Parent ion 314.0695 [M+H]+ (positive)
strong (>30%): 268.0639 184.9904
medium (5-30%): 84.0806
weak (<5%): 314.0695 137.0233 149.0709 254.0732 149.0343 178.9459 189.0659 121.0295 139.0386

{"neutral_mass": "313.0620", "formula": "C13H15NO6S", "precursor_ion": "C13H16NO6S+", "neutral_losses": "CH2O2 (formic acid (or H2O + CO)) to 268.0639", "groups": "carboxylic acid; sulfonamide; benzene ring; pyrrolidine", "smiles": "CC1CCC(C(=O)O)N1S(=O)(=O)c1ccc2c(c1)OCO2", "instrument": "Orbitrap ID-X", "collision_energy": "20% (normalized)"}
